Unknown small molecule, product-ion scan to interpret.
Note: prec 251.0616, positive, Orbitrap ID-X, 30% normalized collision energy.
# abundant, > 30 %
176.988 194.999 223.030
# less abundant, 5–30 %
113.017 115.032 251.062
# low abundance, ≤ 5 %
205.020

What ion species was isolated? [M+H]+
Monoisotopic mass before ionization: 250.0541
Calculated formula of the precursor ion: C8H16N2O3PS+
Label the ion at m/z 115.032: C4H7N2S+
Which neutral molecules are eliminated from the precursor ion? C2H4 (ethylene) to 223.030; C2H6O (ethanol) to 205.020
Q: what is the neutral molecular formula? C8H15N2O3PS
How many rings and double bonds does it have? 3
Propose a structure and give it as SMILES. CCOP(=O)(Cc1csc(N)n1)OCC
